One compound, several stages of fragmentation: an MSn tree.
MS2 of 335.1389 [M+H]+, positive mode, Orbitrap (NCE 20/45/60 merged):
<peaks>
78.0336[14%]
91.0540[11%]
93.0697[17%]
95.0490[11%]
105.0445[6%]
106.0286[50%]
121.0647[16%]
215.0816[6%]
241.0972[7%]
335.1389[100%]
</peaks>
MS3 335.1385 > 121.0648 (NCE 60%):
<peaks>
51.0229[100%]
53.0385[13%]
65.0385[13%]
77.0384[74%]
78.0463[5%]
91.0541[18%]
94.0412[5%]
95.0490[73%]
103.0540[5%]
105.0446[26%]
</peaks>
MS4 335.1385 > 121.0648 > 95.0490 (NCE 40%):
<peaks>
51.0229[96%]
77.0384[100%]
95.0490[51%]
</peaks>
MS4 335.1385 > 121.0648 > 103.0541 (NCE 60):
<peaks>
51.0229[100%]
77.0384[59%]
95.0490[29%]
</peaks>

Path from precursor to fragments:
C20H19N2O3+ -(C12H10N2O2)-> C8H9O+ -(C2H2)-> C6H7O+
C20H19N2O3+ -(C12H10N2O2)-> C8H9O+ -(H2O)-> C8H7+
FORMULA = C20H18N2O3
SMILES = c1ccc(OCCOc2cccc(NC(=O)c3cccnc3)c2)cc1
